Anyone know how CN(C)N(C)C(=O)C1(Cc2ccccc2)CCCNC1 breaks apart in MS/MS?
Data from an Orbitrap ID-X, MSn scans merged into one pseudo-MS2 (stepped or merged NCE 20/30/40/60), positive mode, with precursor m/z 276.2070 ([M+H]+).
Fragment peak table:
44.0494=6[C2H6N+]  51.0229=3[C4H3+]  63.0228=2[C5H3+]  65.0385=26[C5H5+]  68.0494=8[C4H6N+]  75.0915=22[C3H11N2+]  82.0649=12[C5H8N+]  83.0728=10[C5H9N+]  91.0541=100[C7H7+]  128.0619=3[C10H8+]  129.0697=3[C10H9+]  174.1277=81[C12H16N+]  202.1225=14[C13H16NO+]  276.2069=71[C16H26N3O+]
